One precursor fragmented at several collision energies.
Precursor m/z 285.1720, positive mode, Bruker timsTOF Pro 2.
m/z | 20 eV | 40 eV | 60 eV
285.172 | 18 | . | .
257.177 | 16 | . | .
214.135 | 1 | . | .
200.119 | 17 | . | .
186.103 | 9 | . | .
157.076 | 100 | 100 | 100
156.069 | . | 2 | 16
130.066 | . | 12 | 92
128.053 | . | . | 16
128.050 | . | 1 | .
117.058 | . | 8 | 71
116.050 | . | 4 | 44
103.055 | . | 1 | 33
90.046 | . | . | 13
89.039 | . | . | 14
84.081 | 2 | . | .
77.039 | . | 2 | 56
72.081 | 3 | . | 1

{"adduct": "[M+H]+", "fragments": "257.177 C15H21N4+; 200.119 C12H14N3+; 157.076 C10H9N2+; 156.069 C10H8N2+; 77.039 C6H5+", "formula": "C16H20N4O", "smiles": "N1(Cc2ccn(-c3ccccc3)n2)CCCN(C)C(=O)C1"}
